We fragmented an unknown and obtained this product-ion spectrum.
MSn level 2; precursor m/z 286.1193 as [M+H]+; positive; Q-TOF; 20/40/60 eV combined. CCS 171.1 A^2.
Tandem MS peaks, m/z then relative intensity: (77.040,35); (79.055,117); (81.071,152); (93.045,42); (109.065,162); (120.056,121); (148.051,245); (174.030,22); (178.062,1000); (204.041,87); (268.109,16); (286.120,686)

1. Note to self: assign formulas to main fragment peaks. 204.041 C9H6N3O3+, 178.062 C8H8N3O2+, 148.051 C7H6N3O+, 120.056 C6H6N3+, 109.065 C7H9O+, 81.071 C6H9+, 79.055 C6H7+, 77.040 C6H5+
2. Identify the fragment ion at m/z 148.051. C7H6N3O+
3. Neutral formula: C15H15N3O3
4. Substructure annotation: amide; benzene ring; imidazole
5. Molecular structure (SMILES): O=C(Nc1nc2cc3c(cc2[nH]1)OCO3)C1C2CCCC21
